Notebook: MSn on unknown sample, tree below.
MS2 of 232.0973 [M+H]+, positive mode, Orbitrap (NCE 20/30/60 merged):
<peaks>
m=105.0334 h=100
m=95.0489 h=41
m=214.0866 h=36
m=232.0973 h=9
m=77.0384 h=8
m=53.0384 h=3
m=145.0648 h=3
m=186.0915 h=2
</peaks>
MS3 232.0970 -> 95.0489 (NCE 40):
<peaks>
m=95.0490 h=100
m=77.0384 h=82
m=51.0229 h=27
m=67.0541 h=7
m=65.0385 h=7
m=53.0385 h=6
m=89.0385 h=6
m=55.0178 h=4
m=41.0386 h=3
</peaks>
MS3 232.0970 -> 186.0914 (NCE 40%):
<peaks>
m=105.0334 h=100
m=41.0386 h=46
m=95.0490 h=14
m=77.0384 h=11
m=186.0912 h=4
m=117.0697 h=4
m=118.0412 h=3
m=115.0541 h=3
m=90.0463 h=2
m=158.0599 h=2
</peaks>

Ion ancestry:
C13H14NO3+ -(C7H7NO2)-> C6H7O+
C13H14NO3+ -(CH2O2)-> C12H12NO+
1. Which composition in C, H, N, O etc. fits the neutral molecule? C13H13NO3
2. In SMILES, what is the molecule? O=C(c1ccccc1)N1CC2CC1(C(=O)O)C2
